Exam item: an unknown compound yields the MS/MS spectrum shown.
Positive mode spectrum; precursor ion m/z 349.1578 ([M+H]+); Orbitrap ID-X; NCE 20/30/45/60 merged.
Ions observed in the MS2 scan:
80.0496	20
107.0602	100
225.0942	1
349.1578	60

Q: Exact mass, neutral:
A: 348.1508
Q: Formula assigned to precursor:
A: C18H25N2O3S+
Q: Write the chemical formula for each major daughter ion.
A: 107.0602 C6H7N2+, 80.0496 C5H6N+
Q: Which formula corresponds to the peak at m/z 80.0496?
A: C5H6N+
Q: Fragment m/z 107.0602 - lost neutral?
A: C12H18O3S
Q: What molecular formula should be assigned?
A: C18H24N2O3S
Q: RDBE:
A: 8
Q: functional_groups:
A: sulfonamide; benzene ring; pyridine
Q: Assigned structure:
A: CCOc1cc(C)c(S(=O)(=O)NCc2ccncc2)cc1C(C)C
Q: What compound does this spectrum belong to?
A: 4-ethoxy-5-isopropyl-2-methyl-N-(4-pyridinylmethyl)benzenesulfonamide
